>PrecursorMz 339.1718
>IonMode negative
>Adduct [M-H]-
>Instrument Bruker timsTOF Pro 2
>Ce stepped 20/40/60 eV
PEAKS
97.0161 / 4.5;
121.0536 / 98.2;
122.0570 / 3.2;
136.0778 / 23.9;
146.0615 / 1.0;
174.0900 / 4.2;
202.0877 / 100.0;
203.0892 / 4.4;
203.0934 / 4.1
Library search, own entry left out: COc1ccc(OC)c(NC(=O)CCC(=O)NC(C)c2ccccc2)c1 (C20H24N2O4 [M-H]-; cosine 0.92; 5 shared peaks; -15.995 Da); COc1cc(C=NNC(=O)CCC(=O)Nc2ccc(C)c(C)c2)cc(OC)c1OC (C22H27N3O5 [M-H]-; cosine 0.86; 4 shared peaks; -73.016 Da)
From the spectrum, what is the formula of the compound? C20H24N2O3
Propose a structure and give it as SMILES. Cc1ccc(OC)c(NC(=O)CCC(=O)NC(C)c2ccccc2)c1
